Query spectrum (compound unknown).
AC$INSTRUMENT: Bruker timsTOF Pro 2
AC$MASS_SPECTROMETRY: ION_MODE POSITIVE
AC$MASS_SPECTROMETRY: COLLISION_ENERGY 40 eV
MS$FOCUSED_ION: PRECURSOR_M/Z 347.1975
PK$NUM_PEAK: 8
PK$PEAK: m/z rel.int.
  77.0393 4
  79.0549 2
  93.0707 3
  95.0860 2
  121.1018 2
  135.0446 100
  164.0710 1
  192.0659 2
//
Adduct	[M+H]+
Formula	C19H26N2O4
Smiles	N(CC(=O)NC1CCOC2(CCCC2)C1)C(=O)c1ccccc1OC
Name	2-[(2-methoxyphenyl)formamido]-N-{6-oxaspiro[4.5]decan-9-yl}acetamide
